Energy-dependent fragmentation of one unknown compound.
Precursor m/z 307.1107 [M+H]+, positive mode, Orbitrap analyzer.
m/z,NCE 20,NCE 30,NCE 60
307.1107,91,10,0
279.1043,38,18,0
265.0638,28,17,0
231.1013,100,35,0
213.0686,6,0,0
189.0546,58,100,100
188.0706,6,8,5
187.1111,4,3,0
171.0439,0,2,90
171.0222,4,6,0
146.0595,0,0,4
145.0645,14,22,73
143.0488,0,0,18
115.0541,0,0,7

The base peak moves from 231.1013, C14H15O3+, at the lowest energy to 189.0546, C11H9O3+, at the highest.
FORMULA: C15H18N2O3S
SMILES: S=C1NC2c3ccccc3OC(C)(N1)C2C(=O)OC(C)C
